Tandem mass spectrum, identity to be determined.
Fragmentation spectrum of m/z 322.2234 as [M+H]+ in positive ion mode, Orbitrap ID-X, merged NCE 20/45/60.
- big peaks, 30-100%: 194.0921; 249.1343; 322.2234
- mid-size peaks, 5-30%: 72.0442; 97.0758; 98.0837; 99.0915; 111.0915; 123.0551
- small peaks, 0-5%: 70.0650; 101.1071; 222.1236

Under [M+H]+, neutral M equals 322.2234 - 1.0073 = 321.2161 Da.
5 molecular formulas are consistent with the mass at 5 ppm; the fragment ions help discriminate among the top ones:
C16H35NOS2 +0.4 ppm, 38%
C16H27N5O2 -1.1 ppm, 100%
C11H28ClN9 +1.6 ppm, 25%
C15H31NO6 +3.1 ppm, 11%
C13H28FN5O3 -4.7 ppm, 34%
No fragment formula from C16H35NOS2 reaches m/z 194.0921, yet C16H27N5O2 explains it as C9H12N3O2+.
Selected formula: C16H27N5O2 (error -1.1 ppm, RDBE 6).
Breaking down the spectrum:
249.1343 C12H17N4O2+, loss of C4H11N
194.0921 C9H12N3O2+, loss of C7H16N2
123.0551 C6H7N2O+, loss of C10H21N3O
111.0915 C6H11N2+, loss of C10H17N3O2
99.0915 C5H11N2+, loss of C11H17N3O2
98.0837 C5H10N2+, loss of C11H18N3O2
97.0758 C5H9N2+, loss of C11H19N3O2
72.0442 C3H6NO+, loss of C13H22N4O
70.0650 C4H8N+, loss of C12H20N4O2
Match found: C16H27N5O2 / C(NC(=O)Cn1nc(C(=O)N2CCN(C)CC2)cc1C)C(C)C
